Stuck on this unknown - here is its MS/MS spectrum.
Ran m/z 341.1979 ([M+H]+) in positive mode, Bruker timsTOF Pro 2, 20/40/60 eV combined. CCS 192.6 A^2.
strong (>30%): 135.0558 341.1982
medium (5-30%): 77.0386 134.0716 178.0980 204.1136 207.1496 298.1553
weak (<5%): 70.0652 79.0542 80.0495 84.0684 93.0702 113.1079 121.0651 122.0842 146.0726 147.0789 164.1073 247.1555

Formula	C19H24N4O2
Smiles	O=C(c1cc(C2CC2)[nH]n1)N1CCN(CCOc2ccccc2)CC1
